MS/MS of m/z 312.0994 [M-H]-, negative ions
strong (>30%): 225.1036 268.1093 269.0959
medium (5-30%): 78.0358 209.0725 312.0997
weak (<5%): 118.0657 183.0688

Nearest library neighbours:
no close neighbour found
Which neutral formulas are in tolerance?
C16H15N3O4 (+1.3 ppm), C9H12F5N7 (-2.4 ppm), C10H24N3O2PS2 (+6.1 ppm); 45 CHNOPSFCl formulas within 10 ppm
Formula:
C16H15N3O4
Precursor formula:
C16H14N3O4-
Annotated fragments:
269.0959 C15H13N2O3-, 268.1093 C15H14N3O2-, 225.1036 C14H13N2O-, 209.0725 C13H9N2O-, 78.0358 C5H4N-
Q: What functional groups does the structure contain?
carboxylic acid; amide; benzene ring; pyridine
Canonical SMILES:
CC(NC(=O)c1ccc(C(=O)O)nc1)(C(N)=O)c1ccccc1
MS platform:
Bruker timsTOF Pro 2
Energy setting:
stepped 20/40/60 eV
CCS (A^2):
172.5
